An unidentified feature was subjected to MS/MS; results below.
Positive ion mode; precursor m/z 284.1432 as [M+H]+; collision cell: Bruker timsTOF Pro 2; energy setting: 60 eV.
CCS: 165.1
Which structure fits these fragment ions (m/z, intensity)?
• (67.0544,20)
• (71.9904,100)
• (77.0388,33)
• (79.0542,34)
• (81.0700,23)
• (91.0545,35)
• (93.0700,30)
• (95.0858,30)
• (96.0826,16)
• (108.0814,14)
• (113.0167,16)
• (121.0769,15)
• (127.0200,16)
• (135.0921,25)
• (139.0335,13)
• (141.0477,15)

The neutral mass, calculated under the [M+H]+ assumption, is 284.1432 - 1.0073 = 283.1359 Da.
My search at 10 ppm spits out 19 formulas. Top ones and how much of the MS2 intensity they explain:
C11H15F2N7 +0.8 ppm, 60%
C13H21N3O2S +1.7 ppm, 96%
C15H22ClNO2 +7.1 ppm, 65%
C14H22NO3P +7.7 ppm, 70%
C13H18FN3O3 +9.5 ppm, 67%
The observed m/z 139.0335 matches C6H7N2S+, which is contained in C13H21N3O2S and absent from C14H22NO3P.
Given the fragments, C13H21N3O2S is the most plausible formula (+1.7 ppm; RDBE 5).
Fragment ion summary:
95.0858 C7H11+, loss of C6H11N3O2S
93.0700 C7H9+, loss of C6H13N3O2S
91.0545 C7H7+, loss of C6H15N3O2S
81.0700 C6H9+, loss of C7H13N3O2S
79.0542 C6H7+, loss of C7H15N3O2S
77.0388 C6H5+, loss of C7H17N3O2S
67.0544 C5H7+, loss of C8H15N3O2S
Identified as 2-[3-(methoxymethyl)-1,2,4-thiadiazol-5-yl]-1-methyl-8-oxa-2-azaspiro[4.5]decane (C13H21N3O2S); SMILES: COCc1nsc(N2CCC3(CCOCC3)C2C)n1
